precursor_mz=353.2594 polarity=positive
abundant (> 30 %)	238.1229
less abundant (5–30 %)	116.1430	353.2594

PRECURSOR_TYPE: [M]+
Formula: C23H33N2O+
MS2 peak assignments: 238.1229 C16H16NO+, 116.1430 C7H18N+
Class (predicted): Diphenylmethanes
Which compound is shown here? isopropamide
Annotation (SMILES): CC(C)[N+](C)(CCC(C(N)=O)(c1ccccc1)c1ccccc1)C(C)C
Instrument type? Orbitrap ID-X
Energy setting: 20% (normalized)
